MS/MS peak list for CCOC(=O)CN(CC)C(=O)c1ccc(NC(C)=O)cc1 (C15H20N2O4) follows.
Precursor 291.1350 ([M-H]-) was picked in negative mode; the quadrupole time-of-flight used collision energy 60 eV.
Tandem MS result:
strong (>30%): 118.0299 133.0537
medium (5-30%): 91.0420 92.0496 117.0451 120.0447 145.0433 147.0560 159.0554 175.0872
weak (<5%): 189.0688
Collision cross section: 175.2
